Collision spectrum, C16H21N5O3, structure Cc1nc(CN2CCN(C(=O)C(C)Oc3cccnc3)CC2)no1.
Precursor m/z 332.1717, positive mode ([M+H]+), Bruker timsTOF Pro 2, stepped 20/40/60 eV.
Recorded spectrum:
70.0654 64
78.0336 74
83.0613 42
84.0686 58
96.0453 280
97.0764 190
99.0927 74
122.0605 92
125.0722 46
125.1089 53
126.1160 32
153.1034 80
209.1391 52
246.1278 29
248.1401 999
332.1742 160
